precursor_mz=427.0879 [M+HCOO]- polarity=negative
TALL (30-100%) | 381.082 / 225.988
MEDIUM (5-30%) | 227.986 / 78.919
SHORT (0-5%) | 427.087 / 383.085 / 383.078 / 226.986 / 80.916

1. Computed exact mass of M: 382.0892
2. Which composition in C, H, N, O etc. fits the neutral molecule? C17H23BrN2O3
3. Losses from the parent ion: CH2O2 (formic acid from the adduct) to 381.082
4. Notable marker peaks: 78.919 = bromide
5. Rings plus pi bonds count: 7
6. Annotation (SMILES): C(=O)(NC1CCCC1CCO)N1CCOc2cc(Br)ccc2C1
7. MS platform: Bruker timsTOF Pro 2
8. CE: 20/40/60 eV combined
9. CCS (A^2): 191.2
